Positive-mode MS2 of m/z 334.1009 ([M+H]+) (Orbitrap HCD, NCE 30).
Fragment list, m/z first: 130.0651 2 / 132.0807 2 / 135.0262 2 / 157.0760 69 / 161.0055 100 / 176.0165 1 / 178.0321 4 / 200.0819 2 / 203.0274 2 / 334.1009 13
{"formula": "C19H15N3OS", "precursor_ion": "C19H16N3OS+", "fragments": "178.0321 C9H8NOS+, 161.0055 C9H5OS+, 157.0760 C10H9N2+", "smiles": "Cc1[nH]c2ccccc2c1C=NNC(=O)c1csc2ccccc12"}
